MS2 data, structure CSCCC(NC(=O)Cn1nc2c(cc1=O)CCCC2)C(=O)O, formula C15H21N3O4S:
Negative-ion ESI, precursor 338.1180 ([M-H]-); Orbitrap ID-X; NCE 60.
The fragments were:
41.9979; 15%
46.9954; 100%
83.0242; 3%
100.0395; 2%
108.0445; 3%
109.0398; 3%
120.0808; 5%
121.0649; 2%
134.0600; 6%
135.0679; 5%
136.0756; 7%
148.0424; 5%
149.0707; 46%
163.0862; 2%
